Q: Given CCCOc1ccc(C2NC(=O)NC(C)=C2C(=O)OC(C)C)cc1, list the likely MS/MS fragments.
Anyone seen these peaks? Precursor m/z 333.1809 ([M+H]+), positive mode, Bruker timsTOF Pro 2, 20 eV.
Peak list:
mzs <- c(145.067, 147.045, 164.108, 165.092, 187.113, 189.055, 189.092, 190.089, 202.124, 230.119, 231.106, 232.134, 248.129, 256.097, 273.124, 274.110, 290.175, 291.134, 316.155, 333.181)
intensities <- c(29, 27, 107, 32, 38, 108, 125, 41, 225, 999, 531, 41, 697, 37, 323, 409, 580, 51, 47, 326)
CCS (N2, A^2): 189.2
